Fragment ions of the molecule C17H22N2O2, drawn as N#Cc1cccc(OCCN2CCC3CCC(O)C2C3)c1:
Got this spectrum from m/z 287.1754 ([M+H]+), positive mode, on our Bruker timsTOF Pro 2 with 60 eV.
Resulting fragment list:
| m/z | rel. int. |
|---|---|
| 77.039 | 56 |
| 79.055 | 78 |
| 80.050 | 14 |
| 81.071 | 19 |
| 82.066 | 100 |
| 83.050 | 14 |
| 91.055 | 83 |
| 101.039 | 11 |
| 102.034 | 52 |
| 105.071 | 11 |
| 108.082 | 14 |
| 116.050 | 37 |
| 118.065 | 41 |
| 119.050 | 9 |
| 128.050 | 13 |
| 146.060 | 27 |
CCS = 174.8
